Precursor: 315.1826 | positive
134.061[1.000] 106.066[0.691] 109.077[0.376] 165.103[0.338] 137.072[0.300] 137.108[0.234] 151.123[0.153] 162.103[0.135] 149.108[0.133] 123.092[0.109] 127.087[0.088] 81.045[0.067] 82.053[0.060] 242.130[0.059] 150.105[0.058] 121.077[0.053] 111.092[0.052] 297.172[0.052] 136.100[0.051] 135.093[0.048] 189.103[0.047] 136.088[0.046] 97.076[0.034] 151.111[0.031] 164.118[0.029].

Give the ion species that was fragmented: [M+H]+
Proposed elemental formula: C17H22N4O2
Composition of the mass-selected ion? C17H23N4O2+
What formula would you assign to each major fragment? 165.103 C9H13N2O+; 162.103 C9H12N3+; 151.123 C9H15N2+; 137.108 C8H13N2+; 137.072 C7H9N2O+; 134.061 C8H8NO+; 109.077 C6H9N2+; 106.066 C7H8N+
Anyone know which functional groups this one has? amide; secondary amine; benzene ring; imidazole
SMILES: NC(=O)c1ccc(CNC2CCOC2c2nccn2CC)cc1
What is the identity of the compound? 4-({[(2S,3S)-2-(1-ethyl-1H-imidazol-2-yl)oxolan-3-yl]amino}methyl)benzamide
MS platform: Bruker timsTOF Pro 2
CE: 40 eV
CCS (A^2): 170.0
